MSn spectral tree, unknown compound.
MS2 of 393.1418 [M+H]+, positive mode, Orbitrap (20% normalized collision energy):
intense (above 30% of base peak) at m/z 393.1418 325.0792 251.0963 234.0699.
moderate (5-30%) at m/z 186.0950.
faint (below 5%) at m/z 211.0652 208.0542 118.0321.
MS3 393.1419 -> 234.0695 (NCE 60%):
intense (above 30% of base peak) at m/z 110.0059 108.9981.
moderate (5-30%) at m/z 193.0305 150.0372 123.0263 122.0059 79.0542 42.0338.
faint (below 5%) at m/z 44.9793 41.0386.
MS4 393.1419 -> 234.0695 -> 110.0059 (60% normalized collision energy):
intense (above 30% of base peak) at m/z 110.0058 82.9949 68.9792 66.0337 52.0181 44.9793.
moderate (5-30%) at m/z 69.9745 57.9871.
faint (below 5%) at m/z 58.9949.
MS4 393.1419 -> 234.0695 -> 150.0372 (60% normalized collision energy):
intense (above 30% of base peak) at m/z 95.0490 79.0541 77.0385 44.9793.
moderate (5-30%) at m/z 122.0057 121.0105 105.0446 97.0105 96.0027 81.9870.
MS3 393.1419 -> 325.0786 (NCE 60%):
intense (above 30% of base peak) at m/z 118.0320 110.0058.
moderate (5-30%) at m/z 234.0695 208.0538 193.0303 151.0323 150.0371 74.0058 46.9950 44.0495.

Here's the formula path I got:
C18H25N4O2S2+ -(C7H13NOS)-> C11H12N3OS+ -(C6H8N2O)-> C5H4NS+
C18H25N4O2S2+ -(C5H8)-> C13H17N4O2S2+
What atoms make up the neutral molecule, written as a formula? C18H24N4O2S2. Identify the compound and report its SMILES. O=C(CSC1CCCC1)NCCn1nc(-c2cccs2)n(C2CC2)c1=O.
